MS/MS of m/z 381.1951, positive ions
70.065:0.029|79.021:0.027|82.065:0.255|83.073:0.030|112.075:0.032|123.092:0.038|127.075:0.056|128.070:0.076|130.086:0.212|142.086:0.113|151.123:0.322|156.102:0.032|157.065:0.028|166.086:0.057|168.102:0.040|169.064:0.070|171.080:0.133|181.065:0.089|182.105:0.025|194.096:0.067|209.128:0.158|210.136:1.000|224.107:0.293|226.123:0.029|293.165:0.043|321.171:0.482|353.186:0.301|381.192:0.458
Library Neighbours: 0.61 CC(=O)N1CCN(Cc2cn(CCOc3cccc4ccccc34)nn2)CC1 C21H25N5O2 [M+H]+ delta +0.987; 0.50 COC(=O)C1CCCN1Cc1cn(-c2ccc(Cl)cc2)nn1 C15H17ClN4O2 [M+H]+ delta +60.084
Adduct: [M+NH4]+
Formula: C18H25N3O3S
Fragments: 112.075 C6H10NO+, 83.073 C5H9N+, 82.065 C5H8N+
Rdbe: 8
Smiles: Cc1ccccc1-n1ncc(C(=O)N(C)CC(C)(C)S(C)(=O)=O)c1C
Instrument: Orbitrap ID-X
Collision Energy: NCE 20%
